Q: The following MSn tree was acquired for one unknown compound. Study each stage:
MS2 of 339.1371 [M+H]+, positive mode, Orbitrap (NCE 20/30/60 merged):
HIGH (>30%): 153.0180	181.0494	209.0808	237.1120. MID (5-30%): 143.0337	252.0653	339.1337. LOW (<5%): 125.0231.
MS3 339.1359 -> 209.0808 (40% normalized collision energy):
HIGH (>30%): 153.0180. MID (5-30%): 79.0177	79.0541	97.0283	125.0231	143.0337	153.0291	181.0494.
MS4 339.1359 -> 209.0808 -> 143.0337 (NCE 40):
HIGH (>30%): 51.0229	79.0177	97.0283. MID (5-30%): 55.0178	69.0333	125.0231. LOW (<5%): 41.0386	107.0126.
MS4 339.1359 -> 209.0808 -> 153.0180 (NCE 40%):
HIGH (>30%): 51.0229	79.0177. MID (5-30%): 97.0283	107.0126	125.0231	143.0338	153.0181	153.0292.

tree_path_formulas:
C16H23N2O4S+ -(C5H10N2S)-> C11H13O4+ -(C4H8)-> C7H5O4+
formula: C16H22N2O4S
smiles: CCOc1cc(C(=O)NC2=NCCS2)cc(OCC)c1OCC
